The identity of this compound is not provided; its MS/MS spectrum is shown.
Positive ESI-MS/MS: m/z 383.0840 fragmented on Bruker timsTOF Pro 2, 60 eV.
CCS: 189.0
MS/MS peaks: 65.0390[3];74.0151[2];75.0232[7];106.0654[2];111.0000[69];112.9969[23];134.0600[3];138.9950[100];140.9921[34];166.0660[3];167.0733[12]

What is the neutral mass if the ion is [M+H]+? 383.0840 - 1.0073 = 382.0767 Da.
Accurate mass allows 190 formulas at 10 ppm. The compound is C17H19ClN2O4S (+3.4 ppm, 9 rings plus double bonds).
Fragment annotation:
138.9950 C7H4ClO+, loss of C10H16N2O3S
111.0000 C6H4Cl+, loss of C11H16N2O4S
75.0232 C6H3+, loss of C11H17ClN2O4S
Formula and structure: C17H19ClN2O4S; CCOc1ccc(NC(=O)c2ccccc2Cl)cc1S(=O)(=O)N(C)C
